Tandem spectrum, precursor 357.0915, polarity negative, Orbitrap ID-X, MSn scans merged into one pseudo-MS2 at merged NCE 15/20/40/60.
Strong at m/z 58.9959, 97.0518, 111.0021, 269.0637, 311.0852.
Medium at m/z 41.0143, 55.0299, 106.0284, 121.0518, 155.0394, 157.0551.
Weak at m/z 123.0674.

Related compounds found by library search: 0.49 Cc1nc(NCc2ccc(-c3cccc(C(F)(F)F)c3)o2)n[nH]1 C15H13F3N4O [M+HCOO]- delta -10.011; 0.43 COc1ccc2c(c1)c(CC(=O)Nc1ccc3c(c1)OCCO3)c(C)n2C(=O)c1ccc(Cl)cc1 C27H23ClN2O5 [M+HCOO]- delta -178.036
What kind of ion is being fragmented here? [M+HCOO]-
Candidate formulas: C11H15F3N2O5 (0.0 ppm), C15H18FO4P (+2.0 ppm), C10H16N8S2 (-2.0 ppm), C6H16ClF3N6O3 (+2.7 ppm); 26 CHNOPSFCl formulas within 5 ppm
Neutral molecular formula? C10H16N8S2
How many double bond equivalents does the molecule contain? 7
Chemical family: Thiazoles
Anyone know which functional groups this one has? nitrile; guanidine; thioether; thiazole
Structure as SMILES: CN=C(NC#N)NCCSCc1csc(N=C(N)N)n1
So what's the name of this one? Tiotidine
